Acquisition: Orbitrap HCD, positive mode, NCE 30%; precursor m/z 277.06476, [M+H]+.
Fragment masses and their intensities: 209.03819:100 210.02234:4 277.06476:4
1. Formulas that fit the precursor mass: C8H15F2O6P (+0.2 ppm), C13H12N2O3S (+2.2 ppm), C10H19ClF2S2 (-3.6 ppm), C12H17ClO3S (-4.4 ppm); 25 CHNOPSFCl formulas within 5 ppm
2. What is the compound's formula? C13H12N2O3S
3. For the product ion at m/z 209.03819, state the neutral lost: C4H4O
4. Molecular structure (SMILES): O=C(NS(=O)(=O)c1cccc2ncccc12)C1CC1
